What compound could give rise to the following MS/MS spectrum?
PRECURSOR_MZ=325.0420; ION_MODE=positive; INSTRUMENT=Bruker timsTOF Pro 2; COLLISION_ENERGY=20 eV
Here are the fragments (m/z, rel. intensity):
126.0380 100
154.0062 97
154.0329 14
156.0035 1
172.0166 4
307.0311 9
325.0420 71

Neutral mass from [M+H]+: 325.0420 - 1.0073 = 324.0347 Da.
Taking C14H13ClN2O3S from the 114 candidates at 10 ppm (+3.6 ppm error, RDBE 9).
Annotated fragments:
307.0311 C14H12ClN2O2S+, loss of water (H2O)
172.0166 C7H7ClNO2+, loss of C7H7NOS
154.0329 C7H8NOS+, loss of C7H6ClNO2
154.0062 C7H5ClNO+, loss of C7H9NO2S
126.0380 C6H8NS+, loss of C8H6ClNO3
Matched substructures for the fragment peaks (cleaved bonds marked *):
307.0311 *C(=O)c1ccc(NC(=O)Cc2csc(CC)n2)cc1Cl
172.0166 *Nc1ccc(C(=O)O)c(Cl)c1
154.0329 *C(=O)Cc1csc(CC)n1
126.0380 *Cc1csc(CC)n1
We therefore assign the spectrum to CCc1nc(CC(=O)Nc2ccc(C(=O)O)c(Cl)c2)cs1, a compound of formula C14H13ClN2O3S.
